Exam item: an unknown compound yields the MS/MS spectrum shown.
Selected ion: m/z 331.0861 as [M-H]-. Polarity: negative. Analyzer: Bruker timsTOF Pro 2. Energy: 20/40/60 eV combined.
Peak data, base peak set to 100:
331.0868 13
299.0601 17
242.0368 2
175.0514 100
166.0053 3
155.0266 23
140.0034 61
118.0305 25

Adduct [M-H]- -> M = 331.0861 + 1.0073 = 332.0934 Da
83 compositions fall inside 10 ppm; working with C17H17ClN2O3 (+1.8 ppm; RDBE 10).
Assign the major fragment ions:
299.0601 C16H12ClN2O2-, loss of methanol (CH4O)
175.0514 C9H7N2O2-, loss of C8H9ClO
166.0053 C8H5ClNO-, loss of C9H11NO2
155.0266 C8H8ClO-, loss of C9H8N2O2
140.0034 C7H5ClO-, loss of C10H11N2O2
118.0305 C7H4NO-, loss of C10H12ClNO2
Which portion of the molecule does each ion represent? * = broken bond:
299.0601 *c1ccc(Cl)cc1CC(=O)Nc1cccc(C(=O)NC)c1
175.0514 *C(=O)Nc1cccc(C(=O)NC)c1
166.0053 *NC(=O)Cc1cc(Cl)ccc1*
155.0266 *Cc1cc(Cl)ccc1OC
Verdict: CNC(=O)c1cccc(NC(=O)Cc2cc(Cl)ccc2OC)c1 (formula C17H17ClN2O3).
Remember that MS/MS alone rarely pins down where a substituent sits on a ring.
